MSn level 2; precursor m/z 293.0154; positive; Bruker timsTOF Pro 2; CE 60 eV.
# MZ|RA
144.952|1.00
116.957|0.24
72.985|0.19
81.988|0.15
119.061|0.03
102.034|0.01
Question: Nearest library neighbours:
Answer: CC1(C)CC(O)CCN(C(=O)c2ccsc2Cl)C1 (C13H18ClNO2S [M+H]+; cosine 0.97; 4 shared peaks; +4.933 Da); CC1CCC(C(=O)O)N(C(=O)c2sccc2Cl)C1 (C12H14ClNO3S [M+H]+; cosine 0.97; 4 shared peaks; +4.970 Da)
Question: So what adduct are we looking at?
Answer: [M+H]+
Question: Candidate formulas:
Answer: C13H9ClN2O2S (+2.7 ppm), C11H14ClO3PS (-2.9 ppm), C8H9N2O8P (-5.2 ppm); 68 CHNOPSFCl formulas within 10 ppm
Question: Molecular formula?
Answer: C13H9ClN2O2S
Question: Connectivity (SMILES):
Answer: C(=O)(c1sccc1Cl)N1CC(=O)Nc2ccccc21
Question: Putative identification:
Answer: 4-(3-chlorothiophene-2-carbonyl)-1,2,3,4-tetrahydroquinoxalin-2-one
